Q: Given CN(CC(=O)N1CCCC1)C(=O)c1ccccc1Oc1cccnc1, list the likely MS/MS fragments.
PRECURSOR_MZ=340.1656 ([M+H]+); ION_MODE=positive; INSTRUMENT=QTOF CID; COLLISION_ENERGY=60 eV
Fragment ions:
198.0562;100 (C12H8NO2+), 115.0551;41, 170.0611;40 (C11H8NO+), 142.0661;23 (C10H8N+), 171.0452;17, 141.0584;4 (C10H7N+)
Collision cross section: 177.4
